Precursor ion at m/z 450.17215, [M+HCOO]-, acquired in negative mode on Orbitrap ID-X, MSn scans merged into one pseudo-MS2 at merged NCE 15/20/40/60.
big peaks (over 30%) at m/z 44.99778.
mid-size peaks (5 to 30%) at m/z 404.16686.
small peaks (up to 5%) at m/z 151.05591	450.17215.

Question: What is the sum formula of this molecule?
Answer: C22H25F2NO4
Question: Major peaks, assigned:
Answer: 404.16686 C22H24F2NO4-
Question: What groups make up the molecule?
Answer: alcohol, secondary amine, benzene ring, aryl fluoride
Question: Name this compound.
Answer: Levonebivolol
Question: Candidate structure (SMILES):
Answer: OC(CNCC(O)C1CCc2cc(F)ccc2O1)C1CCc2cc(F)ccc2O1
